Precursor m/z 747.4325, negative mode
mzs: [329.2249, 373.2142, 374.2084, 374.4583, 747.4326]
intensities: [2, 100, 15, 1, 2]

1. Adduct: [2M-H]-
2. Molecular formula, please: C21H30N2O4
3. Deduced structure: CC(Cc1ccc(NC(=O)C2CCCN(C(=O)C(C)(C)C)C2)cc1)C(=O)O
4. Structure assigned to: 3-{4-[1-(2,2-dimethylpropanoyl)piperidine-3-amido]phenyl}-2-methylpropanoic acid
5. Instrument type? Bruker timsTOF Pro 2
6. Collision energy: stepped 20/40/60 eV
7. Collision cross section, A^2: 277.6
